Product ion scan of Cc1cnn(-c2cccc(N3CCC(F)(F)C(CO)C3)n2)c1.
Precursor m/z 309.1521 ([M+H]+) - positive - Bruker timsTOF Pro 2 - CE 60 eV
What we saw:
66.033|14,78.033|53,91.038|10,94.029|12,95.062|25,99.047|11,104.051|11,105.044|100,118.049|9,119.060|21,130.065|10,131.063|16,137.053|11,158.074|27,187.095|18,187.098|17
